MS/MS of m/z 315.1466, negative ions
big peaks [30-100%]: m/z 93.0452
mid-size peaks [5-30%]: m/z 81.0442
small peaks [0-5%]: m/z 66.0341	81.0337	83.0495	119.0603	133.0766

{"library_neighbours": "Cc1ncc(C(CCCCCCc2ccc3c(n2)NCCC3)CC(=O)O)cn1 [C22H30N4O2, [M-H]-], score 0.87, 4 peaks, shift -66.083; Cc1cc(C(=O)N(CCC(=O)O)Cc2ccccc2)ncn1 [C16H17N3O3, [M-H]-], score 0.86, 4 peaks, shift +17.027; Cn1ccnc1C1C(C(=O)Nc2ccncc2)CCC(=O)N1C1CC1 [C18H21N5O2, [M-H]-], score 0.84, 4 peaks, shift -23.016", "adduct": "[M-H]-", "candidate_formulas": "C16H20N4O3 (+1.1 ppm), C13H27ClF2N2S (-4.0 ppm), C12H16N10O (+9.6 ppm); 37 CHNOPSFCl formulas within 10 ppm", "formula": "C16H20N4O3", "smiles": "n1ccc(C2OCCCC2CNc2ncccc2C(=O)O)n1C", "instrument": "Bruker timsTOF Pro 2", "collision_energy": "60 eV", "ccs": "176.1"}
